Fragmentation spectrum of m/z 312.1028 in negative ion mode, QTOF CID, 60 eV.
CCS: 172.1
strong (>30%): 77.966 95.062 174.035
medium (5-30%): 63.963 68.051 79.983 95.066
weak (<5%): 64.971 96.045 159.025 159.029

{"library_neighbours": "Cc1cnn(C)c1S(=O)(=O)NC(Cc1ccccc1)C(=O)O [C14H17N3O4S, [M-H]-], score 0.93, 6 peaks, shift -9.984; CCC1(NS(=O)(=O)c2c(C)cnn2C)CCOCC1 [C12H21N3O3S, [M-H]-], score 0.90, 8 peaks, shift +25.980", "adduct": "[M-H]-", "candidate_formulas": "C11H13F2N7O2 (+0.6 ppm), C13H19N3O4S (+1.4 ppm), C11H24NO5PS (-3.8 ppm), C8H20ClN7O2S (+4.2 ppm); 46 CHNOPSFCl formulas within 10 ppm", "formula": "C13H19N3O4S", "precursor_ion": "C13H18N3O4S-", "fragments": "95.062 C5H7N2-; 79.983 H2NO2S-; 77.966 NO2S-; 68.051 C4H6N-; 63.963 O2S-", "rdbe": "6", "smiles": "Cc1cnn(C)c1S(=O)(=O)N1CCC2(CC1)CC2C(=O)O"}
